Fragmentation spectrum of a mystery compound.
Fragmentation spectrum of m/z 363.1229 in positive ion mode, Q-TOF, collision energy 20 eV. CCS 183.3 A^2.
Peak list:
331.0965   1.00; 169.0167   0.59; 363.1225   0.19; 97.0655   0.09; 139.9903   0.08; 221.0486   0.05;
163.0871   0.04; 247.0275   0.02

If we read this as [M+H]+, the neutral should be 363.1229 - 1.0073 = 362.1156 Da.
Mass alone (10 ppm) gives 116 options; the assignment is C17H19ClN4O3, error +2.9 ppm, RDBE 10.
How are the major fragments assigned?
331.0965 C16H16ClN4O2+, loss of methanol (CH4O)
221.0486 C11H10ClN2O+, loss of C6H10N2O2
169.0167 C7H6ClN2O+, loss of C10H14N2O2
139.9903 C6H3ClNO+, loss of C11H17N3O2
97.0655 C6H9O+, loss of C11H11ClN4O2
Observed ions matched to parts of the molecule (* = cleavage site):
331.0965 *C1(c2nc(C3CC3)no2)CCN(C(=O)c2ccc(Cl)cn2)CC1
221.0486 *C1(*)CCN(C(=O)c2ccc(Cl)cn2)CC1
139.9903 *C(=O)c1ccc(Cl)cn1
Best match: 5-chloro-2-[4-(3-cyclopropyl-1,2,4-oxadiazol-5-yl)-4-methoxypiperidine-1-carbonyl]pyridine (C17H19ClN4O3), SMILES n1cc(Cl)ccc1C(=O)N1CCC(OC)(c2nc(C3CC3)no2)CC1
